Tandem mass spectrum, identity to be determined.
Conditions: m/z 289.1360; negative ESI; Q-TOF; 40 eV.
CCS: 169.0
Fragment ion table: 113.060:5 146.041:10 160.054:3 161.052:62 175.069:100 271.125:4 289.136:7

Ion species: [M-H]-. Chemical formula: C16H19FN2O2. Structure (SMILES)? C(Nc1ccc2ccc(F)cc2n1)C(O)C1CCOCC1.
